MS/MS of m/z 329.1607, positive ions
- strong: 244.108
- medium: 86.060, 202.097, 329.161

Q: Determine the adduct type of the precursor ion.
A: [M+H]+
Q: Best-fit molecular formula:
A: C17H20N4O3
Q: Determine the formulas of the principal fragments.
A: 244.108 C13H14N3O2+; 202.097 C11H12N3O+; 86.060 C4H8NO+
Q: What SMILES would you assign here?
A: c1cc(NC(=O)CC2COCCN2)ccc1-c1nc(=O)cc(C)[nH]1
Q: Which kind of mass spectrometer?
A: Orbitrap ID-X
Q: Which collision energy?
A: NCE 20
